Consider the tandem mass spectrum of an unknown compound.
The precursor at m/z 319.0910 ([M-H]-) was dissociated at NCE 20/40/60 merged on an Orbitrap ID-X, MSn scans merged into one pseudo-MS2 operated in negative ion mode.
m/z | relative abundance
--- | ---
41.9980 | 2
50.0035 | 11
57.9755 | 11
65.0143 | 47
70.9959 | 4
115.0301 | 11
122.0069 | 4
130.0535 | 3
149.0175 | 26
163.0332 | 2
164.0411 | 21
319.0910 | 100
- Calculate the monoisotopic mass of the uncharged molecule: 320.0983
- PRECURSOR_FORMULA: C19H15N2OS-
- Major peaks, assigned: 164.0411 C8H8N2S-; 149.0175 C7H5N2S-; 122.0069 C6H4NS-
- Formula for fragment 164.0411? C8H8N2S-
- Which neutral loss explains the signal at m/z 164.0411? C11H7O
- Which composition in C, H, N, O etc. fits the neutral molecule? C19H16N2OS
- Double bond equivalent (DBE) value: 13
- What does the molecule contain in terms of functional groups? amide; nitrile; benzene ring; thiophene
- 2D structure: CCc1c(C)sc(NC(=O)c2cccc3ccccc23)c1C#N
